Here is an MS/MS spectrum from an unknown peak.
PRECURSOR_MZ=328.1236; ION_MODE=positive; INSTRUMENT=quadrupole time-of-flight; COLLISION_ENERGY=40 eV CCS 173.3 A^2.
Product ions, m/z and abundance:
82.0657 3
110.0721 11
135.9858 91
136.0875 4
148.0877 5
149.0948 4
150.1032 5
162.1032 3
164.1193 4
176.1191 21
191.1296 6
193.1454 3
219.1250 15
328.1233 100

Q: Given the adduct [M+H]+, what is the neutral mass? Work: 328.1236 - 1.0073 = 327.1163 Da.
Taking C16H17N5OS from the 50 candidates at 10 ppm (+2.9 ppm error, RDBE 11).
Diagnostic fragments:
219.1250 C11H15N4O+, loss of C5H3NS
191.1296 C10H15N4+, loss of C6H3NOS
176.1191 C10H14N3+, loss of C6H4N2OS
135.9858 C6H2NOS+, loss of C10H16N4
110.0721 C5H8N3+, loss of C11H10N2OS
Substructures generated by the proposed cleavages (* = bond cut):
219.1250 *C(=O)N1CCC(c2nnc3n2CCC3)CC1
191.1296 *N1CCC(c2nnc3n2CCC3)CC1
176.1191 *CCC(CC*)c1nnc2n1CCC2
135.9858 *C(=O)c1sccc1C#N
Taken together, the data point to 2-(4-{5H,6H,7H-pyrrolo[2,1-c][1,2,4]triazol-3-yl}piperidine-1-carbonyl)thiophene-3-carbonitrile (C16H17N5OS; N#Cc1ccsc1C(=O)N1CCC(c2nnc3n2CCC3)CC1).
